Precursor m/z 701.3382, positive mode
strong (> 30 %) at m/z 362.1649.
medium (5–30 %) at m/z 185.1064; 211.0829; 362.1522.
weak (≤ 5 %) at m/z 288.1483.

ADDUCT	[2M+Na]+
FORMULA	C20H22FN3O
FRAGMENTS	211.0829 C11H12N2NaO+
GROUPS	urea; benzene ring; pyridine; aryl fluoride
SMILES	c1ccnc(C2(CNC(=O)NC3CCc4cc(F)ccc43)CCC2)c1
NAME	1-(5-fluoro-2,3-dihydro-1H-inden-1-yl)-3-{[1-(pyridin-2-yl)cyclobutyl]methyl}urea
INSTRUMENT	Bruker timsTOF Pro 2
COLLISION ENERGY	40 eV
CCS	260.2
